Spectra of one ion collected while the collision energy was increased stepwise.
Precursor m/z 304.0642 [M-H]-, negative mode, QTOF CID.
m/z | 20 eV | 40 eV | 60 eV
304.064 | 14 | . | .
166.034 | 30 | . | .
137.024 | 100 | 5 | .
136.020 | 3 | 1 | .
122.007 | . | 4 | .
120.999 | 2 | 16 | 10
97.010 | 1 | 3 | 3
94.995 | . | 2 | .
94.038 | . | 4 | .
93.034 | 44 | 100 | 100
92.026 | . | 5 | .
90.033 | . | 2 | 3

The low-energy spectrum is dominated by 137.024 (C7H5O3-), the high-energy spectrum by 93.034 (C6H5O-).
Q: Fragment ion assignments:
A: 166.034 C8H8NOS-, 137.024 C7H5O3-, 120.999 C6H3NS-, 93.034 C6H5O-
Q: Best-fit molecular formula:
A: C15H15NO4S
Q: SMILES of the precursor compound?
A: Cc1ccc(C(=O)NCCOc2ccc(C(=O)O)cc2)s1
